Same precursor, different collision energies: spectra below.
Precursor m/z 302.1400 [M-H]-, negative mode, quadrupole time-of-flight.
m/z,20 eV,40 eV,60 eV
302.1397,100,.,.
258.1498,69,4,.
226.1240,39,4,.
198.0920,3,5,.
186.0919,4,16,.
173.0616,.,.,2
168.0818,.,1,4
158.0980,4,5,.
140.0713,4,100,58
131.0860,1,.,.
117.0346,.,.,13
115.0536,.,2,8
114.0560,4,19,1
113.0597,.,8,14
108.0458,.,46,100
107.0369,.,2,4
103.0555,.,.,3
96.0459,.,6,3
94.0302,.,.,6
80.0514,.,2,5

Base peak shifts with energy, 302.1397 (C17H20NO4-) first, then 108.0458 (C6H6NO-) at the top of the ramp.
Can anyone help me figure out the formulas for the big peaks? 258.1498 C16H20NO2-; 226.1240 C15H16NO-; 186.0919 C12H12NO-; 140.0713 C7H10NO2-; 117.0346 C8H5O-; 114.0560 C5H8NO2-; 113.0597 C6H9O2-; 108.0458 C6H6NO-
Write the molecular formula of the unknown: C17H21NO4
SMILES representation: COC1(C(=O)N2CCC(c3ccccc3C(=O)O)CC2)CC1
